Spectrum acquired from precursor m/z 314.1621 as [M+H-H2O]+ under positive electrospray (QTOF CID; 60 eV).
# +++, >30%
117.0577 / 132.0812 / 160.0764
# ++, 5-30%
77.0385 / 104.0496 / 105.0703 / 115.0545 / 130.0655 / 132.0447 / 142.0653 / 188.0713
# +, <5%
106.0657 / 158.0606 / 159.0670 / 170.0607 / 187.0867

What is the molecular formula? C16H21N5O3. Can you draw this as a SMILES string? CC(=O)NCc1cc(OC2CCN(Cc3noc(C)n3)C2)ccn1.
